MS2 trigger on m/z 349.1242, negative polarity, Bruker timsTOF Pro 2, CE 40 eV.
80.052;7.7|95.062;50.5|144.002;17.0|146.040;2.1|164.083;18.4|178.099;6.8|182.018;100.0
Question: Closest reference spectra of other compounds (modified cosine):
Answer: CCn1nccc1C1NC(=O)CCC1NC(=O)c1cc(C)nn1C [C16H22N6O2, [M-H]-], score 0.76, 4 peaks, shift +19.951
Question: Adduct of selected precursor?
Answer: [M-H]-
Question: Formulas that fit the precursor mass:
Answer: C9H22Cl2F2N8 (+0.6 ppm), C17H20ClFN4O (+1.5 ppm), C16H25F2O2PS (+9.7 ppm); 81 CHNOPSFCl formulas within 10 ppm
Question: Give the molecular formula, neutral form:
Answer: C17H20ClFN4O
Question: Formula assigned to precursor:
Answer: C17H19ClFN4O-
Question: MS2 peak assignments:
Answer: 182.018 C9H6ClFN-, 178.099 C9H12N3O-, 164.083 C8H10N3O-, 144.002 C6H4ClFN-
Question: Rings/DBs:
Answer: 9
Question: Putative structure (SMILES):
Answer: Cc1[nH]nc(C(=O)N2CCN(c3ccc(Cl)c(F)c3)CC2C)c1C
Question: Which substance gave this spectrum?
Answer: 4-(4-chloro-3-fluorophenyl)-1-(4,5-dimethyl-1H-pyrazole-3-carbonyl)-2-methylpiperazine
